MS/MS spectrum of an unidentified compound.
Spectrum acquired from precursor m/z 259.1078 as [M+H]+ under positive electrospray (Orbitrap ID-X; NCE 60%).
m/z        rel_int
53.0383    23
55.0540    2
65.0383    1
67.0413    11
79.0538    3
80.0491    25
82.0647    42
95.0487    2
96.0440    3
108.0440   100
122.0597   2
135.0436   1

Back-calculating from [M+H]+, 259.1078 - 1.0073 yields a neutral mass of 258.1005 Da.
Note: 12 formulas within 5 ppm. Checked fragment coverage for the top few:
C14H14N2O3 +0.3 ppm, 100%
C7H14N8OS -2.3 ppm, 100%
C9H15ClN6O +3.6 ppm, 100%
C11H15FN2O4 -4.1 ppm, 100%
Result: C14H14N2O3 (+0.3 ppm, RDBE 9). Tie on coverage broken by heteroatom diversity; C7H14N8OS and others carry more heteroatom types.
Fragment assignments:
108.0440 C6H6NO+, loss of C8H9NO2
96.0440 C5H6NO+, loss of C9H9NO2
82.0647 C5H8N+, loss of C9H7NO3
80.0491 C5H6N+, loss of C9H9NO3
79.0538 C6H7+, loss of C8H8N2O3
67.0413 C4H5N+, loss of C10H10NO3
The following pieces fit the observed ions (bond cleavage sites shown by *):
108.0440 *C(=O)c1cccn1C
96.0440 *C(=O)c1cccn1*
82.0647 *c1cccn1C
80.0491 *c1cccn1C
Best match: Cc1cc(NC(=O)c2cccn2C)ccc1C(=O)O [C14H14N2O3]
